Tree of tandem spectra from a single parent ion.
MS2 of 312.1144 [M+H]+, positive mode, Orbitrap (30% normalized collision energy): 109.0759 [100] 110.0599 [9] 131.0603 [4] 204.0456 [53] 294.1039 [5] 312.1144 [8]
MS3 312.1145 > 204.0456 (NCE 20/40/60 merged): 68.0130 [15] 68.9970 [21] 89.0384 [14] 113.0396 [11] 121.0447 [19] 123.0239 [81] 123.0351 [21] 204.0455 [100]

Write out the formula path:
C17H15FN3O2+ -(C6H8N2)-> C11H7FNO2+
1. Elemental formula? C17H14FN3O2
2. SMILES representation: O=C(Cc1cc(-c2ccccc2F)on1)NCc1ccccn1
